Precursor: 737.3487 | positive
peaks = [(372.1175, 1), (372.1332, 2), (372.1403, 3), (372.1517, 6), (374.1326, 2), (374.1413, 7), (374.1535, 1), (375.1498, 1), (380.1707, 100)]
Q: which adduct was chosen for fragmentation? [2M+Na]+. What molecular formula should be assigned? C18H23N5O3. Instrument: Bruker timsTOF Pro 2. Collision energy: 20 eV. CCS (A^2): 260.1.
